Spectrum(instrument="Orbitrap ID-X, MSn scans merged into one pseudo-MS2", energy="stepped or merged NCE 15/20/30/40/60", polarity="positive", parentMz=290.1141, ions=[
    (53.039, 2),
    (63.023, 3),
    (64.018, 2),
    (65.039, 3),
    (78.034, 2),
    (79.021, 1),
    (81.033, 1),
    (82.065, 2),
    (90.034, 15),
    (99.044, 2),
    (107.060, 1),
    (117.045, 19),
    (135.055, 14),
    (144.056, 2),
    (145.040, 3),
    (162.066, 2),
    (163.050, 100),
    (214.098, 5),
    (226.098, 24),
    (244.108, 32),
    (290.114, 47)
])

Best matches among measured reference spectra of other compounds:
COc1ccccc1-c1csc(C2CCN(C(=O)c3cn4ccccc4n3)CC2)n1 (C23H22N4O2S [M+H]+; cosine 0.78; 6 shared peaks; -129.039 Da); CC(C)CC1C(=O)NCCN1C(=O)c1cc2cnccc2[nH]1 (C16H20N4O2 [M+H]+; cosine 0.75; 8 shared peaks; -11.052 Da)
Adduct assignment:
[M+H]+
Based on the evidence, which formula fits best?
C14H15N3O4
MS2 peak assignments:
244.108 C13H14N3O2+; 226.098 C13H12N3O+; 117.045 C7H5N2+
Structure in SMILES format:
O=C(NC1(C(=O)O)CCOCC1)c1cn2ccccc2n1
